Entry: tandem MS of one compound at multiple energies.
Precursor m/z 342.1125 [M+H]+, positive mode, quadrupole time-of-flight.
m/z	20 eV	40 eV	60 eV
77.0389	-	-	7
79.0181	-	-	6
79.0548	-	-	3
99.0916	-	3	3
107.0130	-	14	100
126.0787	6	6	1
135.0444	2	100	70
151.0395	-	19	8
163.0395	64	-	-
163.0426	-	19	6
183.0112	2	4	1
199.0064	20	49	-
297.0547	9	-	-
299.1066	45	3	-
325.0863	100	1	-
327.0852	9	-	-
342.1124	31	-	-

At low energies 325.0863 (C14H17N2O5S+) dominates the spectrum; 107.0130 (C6H3O2+) does so at high energies.
1. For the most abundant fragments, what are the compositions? 325.0863 C14H17N2O5S+; 299.1066 C13H19N2O4S+; 199.0064 C8H7O4S+; 135.0444 C8H7O2+; 107.0130 C6H3O2+
2. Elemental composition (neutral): C14H19N3O5S
3. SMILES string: NC(=O)N1CCCN(S(=O)(=O)c2ccc3c(c2)OCCO3)CC1
